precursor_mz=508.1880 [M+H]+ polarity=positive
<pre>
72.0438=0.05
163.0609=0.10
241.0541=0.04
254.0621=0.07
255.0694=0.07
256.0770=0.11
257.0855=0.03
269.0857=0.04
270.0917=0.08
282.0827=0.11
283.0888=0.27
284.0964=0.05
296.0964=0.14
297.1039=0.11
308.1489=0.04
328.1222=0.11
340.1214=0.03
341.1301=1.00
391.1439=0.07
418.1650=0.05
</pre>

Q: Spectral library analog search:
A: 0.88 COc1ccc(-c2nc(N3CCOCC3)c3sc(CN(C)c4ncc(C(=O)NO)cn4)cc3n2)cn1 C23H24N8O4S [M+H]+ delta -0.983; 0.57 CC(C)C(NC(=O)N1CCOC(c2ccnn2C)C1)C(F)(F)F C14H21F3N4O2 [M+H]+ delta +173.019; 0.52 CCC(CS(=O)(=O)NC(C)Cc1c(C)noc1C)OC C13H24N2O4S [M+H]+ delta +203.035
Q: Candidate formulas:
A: C23H31ClN5O4P (+1.0 ppm), C23H25N9O3S (+1.2 ppm), C28H30FN3OS2 (-1.4 ppm); 167 CHNOPSFCl formulas within 5 ppm
Q: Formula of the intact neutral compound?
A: C23H25N9O3S
Q: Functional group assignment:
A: amide; pyridine; morpholine; thiophene; pyrimidine
Q: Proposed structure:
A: CNc1ccc(-c2nc(N3CCOCC3)c3sc(CN(C)c4ncc(C(=O)NO)cn4)cc3n2)cn1
Q: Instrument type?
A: Orbitrap ID-X
Q: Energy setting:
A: 60% (normalized)
